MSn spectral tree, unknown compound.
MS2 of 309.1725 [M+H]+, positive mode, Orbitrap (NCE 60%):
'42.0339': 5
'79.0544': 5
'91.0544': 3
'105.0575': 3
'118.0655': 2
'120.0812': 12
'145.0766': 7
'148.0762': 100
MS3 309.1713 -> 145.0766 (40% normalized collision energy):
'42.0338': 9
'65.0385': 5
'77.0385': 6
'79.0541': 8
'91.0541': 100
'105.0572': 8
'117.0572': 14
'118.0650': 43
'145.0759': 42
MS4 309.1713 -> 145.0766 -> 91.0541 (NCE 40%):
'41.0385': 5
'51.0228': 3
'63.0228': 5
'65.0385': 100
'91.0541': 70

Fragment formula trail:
C18H21N4O+ -(C9H12N2O)-> C9H9N2+ -(C2H2N2)-> C7H7+
{"formula": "C18H20N4O", "name": "4-(DIMETHYLAMINO)-N-[(1-METHYL-1H-INDAZOL-3-YL)METHYL]BENZAMIDE", "smiles": "CN(C)c1ccc(C(=O)NCc2nn(C)c3ccccc23)cc1"}
